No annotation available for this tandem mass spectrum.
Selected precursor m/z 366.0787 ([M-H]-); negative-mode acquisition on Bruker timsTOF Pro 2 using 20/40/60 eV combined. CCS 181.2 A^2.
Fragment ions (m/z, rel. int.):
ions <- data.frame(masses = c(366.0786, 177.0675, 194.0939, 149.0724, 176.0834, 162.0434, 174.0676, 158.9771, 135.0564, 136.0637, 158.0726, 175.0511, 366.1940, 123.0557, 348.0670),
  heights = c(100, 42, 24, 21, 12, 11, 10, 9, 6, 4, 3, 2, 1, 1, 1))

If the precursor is [M-H]-, then M = 366.0787 + 1.0073 = 367.0860 Da.
Formula: C17H19Cl2N3O2, +1.5 ppm, RDBE 9 (one of 127 candidates at 10 ppm).
Formulas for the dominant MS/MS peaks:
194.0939 C9H12N3O2-, loss of C8H6Cl2
177.0675 C9H9N2O2-, loss of C8H9Cl2N
176.0834 C9H10N3O-, loss of C8H8Cl2O
174.0676 C9H8N3O-, loss of C8H10Cl2O
158.9771 C7H5Cl2-, loss of C10H13N3O2
158.0726 C9H8N3-, loss of C8H10Cl2O2
149.0724 C8H9N2O-, loss of C9H9Cl2NO
135.0564 C7H7N2O-, loss of C10H11Cl2NO
All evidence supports C17H19Cl2N3O2 with the connectivity Cc1nc(C)c(CCC(=O)NCCc2ccc(Cl)cc2Cl)c(=O)[nH]1.
